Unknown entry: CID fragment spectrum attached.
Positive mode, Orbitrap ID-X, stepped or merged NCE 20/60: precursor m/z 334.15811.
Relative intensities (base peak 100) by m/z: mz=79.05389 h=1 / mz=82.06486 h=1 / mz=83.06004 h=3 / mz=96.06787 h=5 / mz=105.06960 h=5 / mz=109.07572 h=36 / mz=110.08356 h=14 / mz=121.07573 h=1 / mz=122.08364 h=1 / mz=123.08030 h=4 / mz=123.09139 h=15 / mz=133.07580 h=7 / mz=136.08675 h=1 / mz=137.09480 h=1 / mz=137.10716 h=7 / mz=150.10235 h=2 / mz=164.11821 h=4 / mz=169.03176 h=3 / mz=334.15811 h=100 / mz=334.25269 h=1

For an [M+H]+ ion, the uncharged species has mass 334.15811 - 1.0073 = 333.1508 Da.
24 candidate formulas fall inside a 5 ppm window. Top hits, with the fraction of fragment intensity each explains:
C17H23N3O2S -0.8 ppm, 100%
C14H21F2N3O4 +2.5 ppm, 97%
C10H20FN9OS +3.8 ppm, 97%
C12H18F3N7O -5.0 ppm, 100%
The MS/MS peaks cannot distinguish C17H23N3O2S from C12H18F3N7O. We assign C17H23N3O2S (-0.8 ppm error, RDBE 8).
Key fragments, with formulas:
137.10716 C8H13N2+, loss of C9H11NO2S
133.07580 C8H9N2+, loss of C9H15NO2S
123.09139 C7H11N2+, loss of C10H13NO2S
110.08356 C6H10N2+, loss of C11H14NO2S
109.07572 C6H9N2+, loss of C11H15NO2S
Our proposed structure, n1cc(C2CCN(S(=O)(=O)c3ccc(C)c(C)c3)CC2)n(C)c1, matches the formula C17H23N3O2S.
